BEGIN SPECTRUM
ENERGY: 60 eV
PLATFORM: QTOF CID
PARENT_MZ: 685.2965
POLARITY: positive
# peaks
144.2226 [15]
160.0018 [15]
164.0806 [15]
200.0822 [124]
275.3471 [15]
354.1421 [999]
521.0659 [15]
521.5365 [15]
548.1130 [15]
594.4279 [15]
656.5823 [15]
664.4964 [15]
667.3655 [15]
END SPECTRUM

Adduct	[2M+Na]+
Neutral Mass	331.1532
Formula	C17H21N3O4
Precursor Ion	C34H42N6NaO8+
Smiles	Cc1oc(C)c(C(=O)N2CCCCC2c2[nH]ncc2C(=O)O)c1C
